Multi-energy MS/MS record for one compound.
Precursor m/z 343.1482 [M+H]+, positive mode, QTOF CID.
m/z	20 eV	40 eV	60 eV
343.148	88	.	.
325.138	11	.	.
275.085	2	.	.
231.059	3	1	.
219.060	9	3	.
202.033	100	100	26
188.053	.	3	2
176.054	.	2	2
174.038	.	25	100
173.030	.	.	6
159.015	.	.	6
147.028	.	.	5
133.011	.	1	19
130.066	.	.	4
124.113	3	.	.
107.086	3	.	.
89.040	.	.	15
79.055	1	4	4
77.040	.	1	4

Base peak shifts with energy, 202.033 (C11H8NOS+) first, then 174.038 (C10H8NS+) at the top of the ramp.
What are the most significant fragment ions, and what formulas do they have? 325.138 C19H21N2OS+, 202.033 C11H8NOS+, 174.038 C10H8NS+, 89.040 C7H5+. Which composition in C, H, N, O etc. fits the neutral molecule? C19H22N2O2S. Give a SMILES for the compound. Cc1nc(-c2ccc(C(=O)N3CCC(O)CC34CCC4)cc2)cs1.
